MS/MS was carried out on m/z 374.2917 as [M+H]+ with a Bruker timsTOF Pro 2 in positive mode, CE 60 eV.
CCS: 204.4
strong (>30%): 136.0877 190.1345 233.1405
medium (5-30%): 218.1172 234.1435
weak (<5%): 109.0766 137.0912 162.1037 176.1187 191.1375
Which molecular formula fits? C21H35N5O
Enter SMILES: C1(NC(=O)N2CCCC(CC(C)C)C2)CCN(c2cc(CC)ncn2)CC1
